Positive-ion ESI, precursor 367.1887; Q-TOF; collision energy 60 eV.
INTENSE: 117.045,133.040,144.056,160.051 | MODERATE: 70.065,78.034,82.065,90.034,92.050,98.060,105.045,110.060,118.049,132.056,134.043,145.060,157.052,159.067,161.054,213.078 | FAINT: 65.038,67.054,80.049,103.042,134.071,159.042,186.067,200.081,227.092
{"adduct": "[M+H]+", "formula": "C19H22N6O2", "groups": "urea, pyridine, piperidine, pyrrolidine, imidazole", "smiles": "O=C(N1CCCC1)N1CCC(c2nc(-c3ccn4cncc4c3)no2)CC1", "name": "4-(3-{imidazo[1,5-a]pyridin-7-yl}-1,2,4-oxadiazol-5-yl)-1-(pyrrolidine-1-carbonyl)piperidine"}
